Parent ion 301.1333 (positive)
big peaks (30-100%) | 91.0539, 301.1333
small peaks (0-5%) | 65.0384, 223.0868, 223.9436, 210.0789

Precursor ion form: [M+H]+. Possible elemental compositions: C13H26Cl2O3 (+0.4 ppm), C20H16N2O (-0.8 ppm), C12H20N4O3S (+1.4 ppm), C14H21ClF4 (-2.6 ppm), C9H18F2N4O5 (+5.0 ppm); 21 CHNOPSFCl formulas within 5 ppm. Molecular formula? C20H16N2O. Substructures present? phenol; benzene ring; imidazole. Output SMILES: Oc1ccc(-c2nc3ccccc3n2Cc2ccccc2)cc1. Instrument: Orbitrap ID-X. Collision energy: merged NCE 20/45/60.
